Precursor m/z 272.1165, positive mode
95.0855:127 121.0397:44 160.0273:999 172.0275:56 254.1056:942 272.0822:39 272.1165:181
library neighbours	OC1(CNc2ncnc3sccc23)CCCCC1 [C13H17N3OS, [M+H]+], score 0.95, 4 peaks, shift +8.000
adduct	[M+H]+
formula	C12H18ClN3O2
neutral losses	H2O (water) to 254.1056
smiles	OC1(CNc2nc(OC)ncc2Cl)CCCCC1
instrument	Orbitrap ID-X
collision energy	30% (normalized)
